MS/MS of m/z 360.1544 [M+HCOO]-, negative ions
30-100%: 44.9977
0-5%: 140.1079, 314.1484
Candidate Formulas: C15H20F3N3O (+1.1 ppm), C9H22FN5O6 (+2.5 ppm), C12H21F4N3O2 (-2.5 ppm), C11H22N7O2P (-3.4 ppm), C12H22ClN7O (-3.9 ppm); 17 CHNOPSFCl formulas within 5 ppm
Formula: C15H20F3N3O
Precursor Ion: C16H21F3N3O3-
Neutral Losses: CH2O2 (formic acid from the adduct) to 314.1484
Smiles: CC(C)(C)NC(=O)C1CCN(c2cccc(C(F)(F)F)n2)C1
Instrument: Orbitrap ID-X, MSn scans merged into one pseudo-MS2
Collision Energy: NCE 15/20/40/60 merged
